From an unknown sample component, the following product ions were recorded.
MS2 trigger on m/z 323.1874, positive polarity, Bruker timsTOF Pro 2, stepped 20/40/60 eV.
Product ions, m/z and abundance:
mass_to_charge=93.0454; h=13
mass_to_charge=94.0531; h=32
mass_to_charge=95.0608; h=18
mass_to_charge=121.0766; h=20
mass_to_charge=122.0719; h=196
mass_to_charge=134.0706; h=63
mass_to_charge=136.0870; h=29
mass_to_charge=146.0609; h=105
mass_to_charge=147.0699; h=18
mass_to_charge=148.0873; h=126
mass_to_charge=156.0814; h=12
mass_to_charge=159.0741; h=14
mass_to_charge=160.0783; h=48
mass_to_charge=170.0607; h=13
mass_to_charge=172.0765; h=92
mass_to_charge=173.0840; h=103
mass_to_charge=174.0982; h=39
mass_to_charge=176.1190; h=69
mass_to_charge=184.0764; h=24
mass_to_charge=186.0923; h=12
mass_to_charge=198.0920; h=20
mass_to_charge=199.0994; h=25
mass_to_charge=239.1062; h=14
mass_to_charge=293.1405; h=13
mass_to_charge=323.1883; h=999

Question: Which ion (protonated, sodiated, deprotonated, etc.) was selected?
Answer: [M+H]+
Question: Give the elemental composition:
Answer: C19H22N4O
Question: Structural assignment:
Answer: COc1ccc2[nH]cc(C3CCN(c4cc(C)ncn4)CC3)c2c1
